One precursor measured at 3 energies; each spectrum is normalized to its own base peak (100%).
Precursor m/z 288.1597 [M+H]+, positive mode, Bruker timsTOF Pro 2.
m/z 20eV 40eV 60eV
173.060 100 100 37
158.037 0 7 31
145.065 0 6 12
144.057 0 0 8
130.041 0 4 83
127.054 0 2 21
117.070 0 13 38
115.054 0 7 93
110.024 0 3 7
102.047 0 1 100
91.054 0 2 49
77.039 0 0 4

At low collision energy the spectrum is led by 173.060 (C11H9O2+); at high energy, 102.047 (C8H6+) takes over.
1. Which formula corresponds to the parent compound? C17H21NO3
2. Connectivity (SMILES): CCc1oc2ccccc2c1C(=O)NCC1CCOCC1
3. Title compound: 2-ethyl-N-[(oxan-4-yl)methyl]-1-benzofuran-3-carboxamide
